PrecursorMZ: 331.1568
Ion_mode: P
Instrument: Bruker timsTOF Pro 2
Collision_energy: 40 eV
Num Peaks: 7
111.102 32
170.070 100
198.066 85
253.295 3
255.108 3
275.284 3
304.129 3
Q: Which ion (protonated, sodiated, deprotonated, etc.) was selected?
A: [M+H]+
Q: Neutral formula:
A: C17H19FN4O2
Q: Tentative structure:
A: O=C(c1cccc(Nc2cnccn2)c1)N1CCCC(F)(CO)C1
Q: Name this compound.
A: (3-fluoro-1-{3-[(pyrazin-2-yl)amino]benzoyl}piperidin-3-yl)methanol
